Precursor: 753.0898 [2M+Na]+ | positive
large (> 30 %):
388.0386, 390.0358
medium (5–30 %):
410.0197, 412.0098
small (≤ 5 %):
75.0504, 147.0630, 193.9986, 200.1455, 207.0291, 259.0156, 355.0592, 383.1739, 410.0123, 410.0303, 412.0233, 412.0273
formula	C17H16ClNO4S
rdbe	10
smiles	O=C(COc1ccc(Cl)c2ccccc12)NC1(C(=O)O)CCSC1
instrument	Bruker timsTOF Pro 2
collision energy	stepped 20/40/60 eV
ccs	249.7
